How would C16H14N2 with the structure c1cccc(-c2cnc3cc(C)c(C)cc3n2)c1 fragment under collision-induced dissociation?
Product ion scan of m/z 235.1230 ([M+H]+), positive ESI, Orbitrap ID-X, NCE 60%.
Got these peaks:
Peak|m/z|INTENSITY
1|79.0541|17
2|103.0541|51
3|104.0494|6
4|105.0698|32
5|117.0572|5
6|130.0651|37
7|142.0527|9
8|157.0761|100
9|193.0890|11
10|208.1126|16
11|219.0924|11
12|220.1001|14
13|234.1159|7
14|235.1238|58
